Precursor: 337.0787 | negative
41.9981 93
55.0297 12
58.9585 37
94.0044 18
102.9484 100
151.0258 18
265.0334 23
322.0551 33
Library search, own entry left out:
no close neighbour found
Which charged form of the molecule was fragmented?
[M]-
Neutral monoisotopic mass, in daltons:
337.0787
Possible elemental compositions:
C16H16FNO4S (-0.8 ppm), C14H10F3N5O2 (-1.5 ppm), C17H12FN5S (-4.7 ppm); 44 CHNOPSFCl formulas within 5 ppm
Provide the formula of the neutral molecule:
C14H10F3N5O2
Can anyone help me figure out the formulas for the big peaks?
322.0551 C13H7F3N5O2-, 41.9981 CNO-
From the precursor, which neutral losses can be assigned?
CH3 (a methyl radical) to 322.0551
Connectivity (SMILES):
Cn1nc(-c2ccc(C(F)(F)F)cc2)nc2c(=O)n(C)c(=O)nc1-2
Which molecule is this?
Walrycin B
Instrument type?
Orbitrap ID-X
Energy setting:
60% (normalized)
